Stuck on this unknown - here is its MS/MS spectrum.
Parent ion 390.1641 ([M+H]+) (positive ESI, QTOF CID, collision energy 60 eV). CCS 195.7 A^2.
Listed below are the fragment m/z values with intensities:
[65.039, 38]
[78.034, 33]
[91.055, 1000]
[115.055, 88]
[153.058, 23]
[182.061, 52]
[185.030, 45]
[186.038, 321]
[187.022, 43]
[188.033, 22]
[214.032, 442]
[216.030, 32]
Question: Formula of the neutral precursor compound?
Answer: C23H23N3OS
Question: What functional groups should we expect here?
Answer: amide; tertiary amine; benzene ring; pyridine; pyrrolidine
Question: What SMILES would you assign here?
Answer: O=C(NC1CCN(Cc2ccccc2)C1)c1cccnc1Sc1ccccc1
